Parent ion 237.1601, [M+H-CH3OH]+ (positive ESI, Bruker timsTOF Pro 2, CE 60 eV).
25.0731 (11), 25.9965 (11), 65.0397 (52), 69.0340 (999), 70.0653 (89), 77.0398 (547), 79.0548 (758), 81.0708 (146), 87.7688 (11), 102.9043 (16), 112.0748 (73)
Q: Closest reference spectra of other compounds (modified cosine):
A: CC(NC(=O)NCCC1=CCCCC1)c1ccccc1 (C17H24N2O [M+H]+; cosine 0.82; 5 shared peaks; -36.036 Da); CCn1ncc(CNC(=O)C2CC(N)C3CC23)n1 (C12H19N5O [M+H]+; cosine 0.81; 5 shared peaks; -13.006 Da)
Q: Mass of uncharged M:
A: 268.1787
Q: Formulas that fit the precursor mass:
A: C7H24N8OS (-1.3 ppm), C14H24N2O3 (+1.3 ppm), C12H21FN6 (-8.0 ppm); 10 CHNOPSFCl formulas within 10 ppm
Q: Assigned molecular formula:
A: C14H24N2O3
Q: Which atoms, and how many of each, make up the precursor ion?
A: C13H21N2O2+
Q: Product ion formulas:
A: 112.0748 C6H10NO+, 81.0708 C6H9+, 79.0548 C6H7+, 77.0398 C6H5+, 70.0653 C4H8N+, 69.0340 C4H5O+, 65.0397 C5H5+
Q: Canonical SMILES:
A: COC1(CCNC(=O)C2CC(C)CC(=O)N2)CCC1
